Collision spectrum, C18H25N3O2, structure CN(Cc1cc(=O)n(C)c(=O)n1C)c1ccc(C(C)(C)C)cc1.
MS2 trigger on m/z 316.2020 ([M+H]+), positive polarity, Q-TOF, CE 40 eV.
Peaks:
107.073 2 C7H9N+
120.081 8 C8H10N+
141.066 11 C6H9N2O2+
146.097 13 C10H12N+
148.113 24 C10H14N+
154.074 5 C7H10N2O2+
161.120 18 C11H15N+
176.144 100 C12H18N+
